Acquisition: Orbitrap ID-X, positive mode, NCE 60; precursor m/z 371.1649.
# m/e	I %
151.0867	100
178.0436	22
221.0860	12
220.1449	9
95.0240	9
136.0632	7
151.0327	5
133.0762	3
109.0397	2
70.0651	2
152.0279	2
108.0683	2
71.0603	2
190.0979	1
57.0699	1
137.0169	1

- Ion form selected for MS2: [M+H]+
- Identify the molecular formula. C18H22N6OS
- Identify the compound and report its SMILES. CC(C)(C)c1[nH]ncc1C(=O)N1CCN(c2ncnc3sccc23)CC1
